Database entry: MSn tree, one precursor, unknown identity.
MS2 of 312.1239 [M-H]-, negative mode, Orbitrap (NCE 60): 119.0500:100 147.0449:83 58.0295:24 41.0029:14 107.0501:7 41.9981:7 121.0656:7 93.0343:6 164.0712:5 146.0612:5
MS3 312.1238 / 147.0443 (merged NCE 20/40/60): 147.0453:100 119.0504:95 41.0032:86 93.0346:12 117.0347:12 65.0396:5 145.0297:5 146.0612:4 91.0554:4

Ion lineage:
C18H18NO4-, minus C9H11NO2 gives C9H7O2-
Formula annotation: C18H19NO4. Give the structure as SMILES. c1(C(=O)NCCc2ccc3c(c2)OCO3)ccccc1CCO.
